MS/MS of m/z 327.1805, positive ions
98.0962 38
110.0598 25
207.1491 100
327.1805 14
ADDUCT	[M+H]+
FORMULA	C18H22N4O2
PRECURSOR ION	C18H23N4O2+
FRAGMENTS	207.1491 C12H19N2O+, 110.0598 C6H8NO+, 98.0962 C6H12N+
RDBE	10
SMILES	Cc1noc(C)c1CN1CCC(COc2cc(C#N)ccn2)CC1
INSTRUMENT	Orbitrap ID-X
COLLISION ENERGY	15% (normalized)
